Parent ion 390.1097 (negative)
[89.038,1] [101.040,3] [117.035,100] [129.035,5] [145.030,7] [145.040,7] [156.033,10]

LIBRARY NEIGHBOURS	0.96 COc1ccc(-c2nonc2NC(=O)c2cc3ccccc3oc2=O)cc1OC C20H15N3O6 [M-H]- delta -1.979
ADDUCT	[M-H]-
NEUTRAL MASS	391.1168
CANDIDATE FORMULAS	C21H17N3O5 (+0.4 ppm), C25H17N3S (+6.8 ppm), C9H14F5N9O3 (+7.7 ppm); 142 CHNOPSFCl formulas within 10 ppm
FORMULA	C21H17N3O5
SMILES	CC(C)Oc1ccc(-c2nonc2NC(=O)c2cc3ccccc3oc2=O)cc1
INSTRUMENT	Bruker timsTOF Pro 2
COLLISION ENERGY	60 eV
CCS	199.6
